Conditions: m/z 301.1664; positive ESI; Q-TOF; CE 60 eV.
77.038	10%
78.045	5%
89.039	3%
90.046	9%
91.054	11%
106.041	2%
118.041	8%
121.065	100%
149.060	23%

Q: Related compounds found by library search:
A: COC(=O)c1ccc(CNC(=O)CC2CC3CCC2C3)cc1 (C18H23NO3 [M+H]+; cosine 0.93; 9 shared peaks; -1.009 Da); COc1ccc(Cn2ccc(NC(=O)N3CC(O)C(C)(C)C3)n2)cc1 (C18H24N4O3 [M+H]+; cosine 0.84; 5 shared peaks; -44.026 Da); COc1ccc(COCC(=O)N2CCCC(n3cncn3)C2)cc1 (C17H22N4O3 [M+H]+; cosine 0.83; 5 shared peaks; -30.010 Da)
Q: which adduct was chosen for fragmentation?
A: [M+H]+
Q: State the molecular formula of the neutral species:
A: C16H20N4O2
Q: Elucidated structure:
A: n1c[nH]c(C2CCCCN2Cc2ccc(C(=O)OC)cc2)n1
Q: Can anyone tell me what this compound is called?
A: methyl 4-{[2-(4H-1,2,4-triazol-3-yl)piperidin-1-yl]methyl}benzoate
